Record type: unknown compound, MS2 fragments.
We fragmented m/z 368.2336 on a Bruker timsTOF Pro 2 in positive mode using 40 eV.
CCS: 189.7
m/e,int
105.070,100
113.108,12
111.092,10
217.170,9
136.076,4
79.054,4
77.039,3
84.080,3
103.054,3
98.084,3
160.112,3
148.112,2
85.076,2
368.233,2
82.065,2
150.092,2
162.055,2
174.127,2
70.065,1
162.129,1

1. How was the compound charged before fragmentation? [M+H]+
2. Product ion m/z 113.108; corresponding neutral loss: C16H17NO2
3. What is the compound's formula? C22H29N3O2
4. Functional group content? amide, methoxy, tertiary amine, benzene ring
5. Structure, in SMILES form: COc1cccc(NC(=O)CN2CCCN(Cc3ccccc3C)CC2)c1
6. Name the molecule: N-(3-methoxyphenyl)-2-{4-[(2-methylphenyl)methyl]-1,4-diazepan-1-yl}acetamide
